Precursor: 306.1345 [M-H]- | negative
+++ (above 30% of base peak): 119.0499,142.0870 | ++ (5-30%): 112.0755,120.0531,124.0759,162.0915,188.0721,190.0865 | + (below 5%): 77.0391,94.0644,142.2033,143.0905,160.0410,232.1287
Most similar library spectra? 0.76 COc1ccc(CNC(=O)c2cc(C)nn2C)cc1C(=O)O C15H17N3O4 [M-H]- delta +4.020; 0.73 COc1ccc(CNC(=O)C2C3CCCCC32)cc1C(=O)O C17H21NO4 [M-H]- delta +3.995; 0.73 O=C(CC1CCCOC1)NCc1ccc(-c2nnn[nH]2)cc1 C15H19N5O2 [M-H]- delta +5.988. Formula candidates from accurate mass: C16H21NO5 (-0.6 ppm), C12H17F4N5 (-0.8 ppm), C12H25N3O2S2 (+9.6 ppm); 24 CHNOPSFCl formulas within 10 ppm. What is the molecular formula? C16H21NO5. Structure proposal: COc1ccc(CNC(=O)CCC2CCCO2)cc1C(=O)O. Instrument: Bruker timsTOF Pro 2. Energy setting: 40 eV. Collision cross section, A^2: 181.7.
